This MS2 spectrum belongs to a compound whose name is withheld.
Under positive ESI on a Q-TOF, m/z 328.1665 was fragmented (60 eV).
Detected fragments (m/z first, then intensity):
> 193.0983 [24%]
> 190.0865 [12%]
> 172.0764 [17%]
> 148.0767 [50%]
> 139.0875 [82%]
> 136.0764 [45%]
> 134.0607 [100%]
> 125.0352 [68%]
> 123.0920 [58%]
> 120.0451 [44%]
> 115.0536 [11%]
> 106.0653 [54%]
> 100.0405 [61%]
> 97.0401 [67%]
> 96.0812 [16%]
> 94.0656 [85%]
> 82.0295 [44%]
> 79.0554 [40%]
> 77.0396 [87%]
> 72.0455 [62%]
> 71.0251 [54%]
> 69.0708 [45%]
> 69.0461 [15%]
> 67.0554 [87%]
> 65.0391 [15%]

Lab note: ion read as [M+H]+, so M = 328.1665 - 1.0073 = 327.1592 Da.
Q: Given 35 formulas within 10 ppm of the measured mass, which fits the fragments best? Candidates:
C18H21N3O3 +2.8 ppm, 100%
C12H22N7O2P +6.0 ppm, 100%
C15H25N3O3S -7.5 ppm, 100%
C11H18FN9O2 +7.6 ppm, 100%
Parsimony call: C18H21N3O3 (+2.8 ppm, RDBE 10) beats C12H22N7O2P, which covers the fragments equally but needs more heteroatom kinds.
Assign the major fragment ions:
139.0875 C7H11N2O+, loss of C11H11NO2
134.0607 C8H8NO+, loss of C10H14N2O2
125.0352 C5H5N2O2+, loss of C13H17NO
100.0405 C4H6NO2+, loss of C14H16N2O
97.0401 C4H5N2O+, loss of C14H17NO2
94.0656 C6H8N+, loss of C12H14N2O3
77.0396 C6H5+, loss of C12H17N3O3; phenyl
72.0455 C3H6NO+, loss of C15H16N2O2
67.0554 C5H7+, loss of C13H15N3O3
Cleavage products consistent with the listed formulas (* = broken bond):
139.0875 *c1nnc(C2CCCC2)o1
134.0607 *N1CCOc2ccccc21
125.0352 *C(=O)CCc1nnc(*)o1
97.0401 *CCc1nnc(*)o1
Output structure O=C(CCc1nnc(C2CCCC2)o1)N1CCOc2ccccc21, formula C18H21N3O3.
